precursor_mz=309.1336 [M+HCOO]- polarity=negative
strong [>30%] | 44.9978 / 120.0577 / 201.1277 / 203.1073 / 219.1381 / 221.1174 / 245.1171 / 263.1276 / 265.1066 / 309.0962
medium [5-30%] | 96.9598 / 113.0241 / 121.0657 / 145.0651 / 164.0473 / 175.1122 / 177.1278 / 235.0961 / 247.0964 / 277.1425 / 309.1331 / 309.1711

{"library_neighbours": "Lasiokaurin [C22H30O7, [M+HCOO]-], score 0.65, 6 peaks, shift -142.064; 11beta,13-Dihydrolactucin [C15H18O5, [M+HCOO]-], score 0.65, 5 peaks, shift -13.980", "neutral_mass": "264.1362", "formula": "C15H20O4", "class": "Prenol lipids / Terpene lactones", "smiles": "O=C1OC(O)C2=C1CC(C)=C1CC(C)(C)CC1C2O", "name": "Blennin B", "reported_from": "Lactarius blennius", "instrument": "Orbitrap ID-X", "collision_energy": "merged NCE 20/30/60"}
